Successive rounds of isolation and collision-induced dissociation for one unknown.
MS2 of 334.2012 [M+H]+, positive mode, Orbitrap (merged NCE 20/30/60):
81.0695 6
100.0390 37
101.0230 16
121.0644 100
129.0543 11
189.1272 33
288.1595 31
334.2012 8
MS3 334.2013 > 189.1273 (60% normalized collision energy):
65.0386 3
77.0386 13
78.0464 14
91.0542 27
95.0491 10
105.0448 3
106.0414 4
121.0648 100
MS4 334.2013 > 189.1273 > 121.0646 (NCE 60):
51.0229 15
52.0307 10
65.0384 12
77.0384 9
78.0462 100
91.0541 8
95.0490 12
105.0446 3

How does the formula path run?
C19H28NO4+ -(C6H11NO3)-> C13H17O+ -(C5H8)-> C8H9O+
Question: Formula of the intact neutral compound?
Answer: C19H27NO4
Question: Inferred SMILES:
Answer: CCOC(=O)CCC(=O)NCC1(c2ccc(OC)cc2)CCCC1
